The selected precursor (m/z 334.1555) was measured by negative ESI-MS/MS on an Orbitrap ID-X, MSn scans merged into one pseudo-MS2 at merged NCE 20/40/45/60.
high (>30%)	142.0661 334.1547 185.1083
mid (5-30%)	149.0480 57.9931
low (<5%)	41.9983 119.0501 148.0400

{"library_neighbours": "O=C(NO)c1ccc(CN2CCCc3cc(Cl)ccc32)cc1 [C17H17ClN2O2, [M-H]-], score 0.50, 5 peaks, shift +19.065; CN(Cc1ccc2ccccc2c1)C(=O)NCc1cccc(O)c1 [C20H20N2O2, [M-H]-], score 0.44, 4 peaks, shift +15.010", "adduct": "[M-H]-", "neutral_mass": "335.1634", "formula": "C20H21N3O2", "rdbe": "12", "smiles": "CN1CCc2c(c3ccccc3n2Cc2ccc(C(=O)NO)cc2)C1", "name": "Tubastatin A"}
